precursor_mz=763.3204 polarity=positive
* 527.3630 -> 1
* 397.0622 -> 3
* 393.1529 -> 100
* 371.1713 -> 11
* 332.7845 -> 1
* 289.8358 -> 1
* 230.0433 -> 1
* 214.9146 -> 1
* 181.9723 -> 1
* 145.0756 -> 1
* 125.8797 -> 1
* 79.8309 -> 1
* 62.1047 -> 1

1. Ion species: [2M+Na]+
2. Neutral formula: C19H22N4O4
3. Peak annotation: 393.1529 C19H22N4NaO4+
4. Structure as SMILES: C12CC(C1c1ocnc1C(=O)N(C)C)N(C(=O)c1cccnc1OCC)C2
5. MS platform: Bruker timsTOF Pro 2
6. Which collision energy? 20 eV
7. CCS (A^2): 256.1
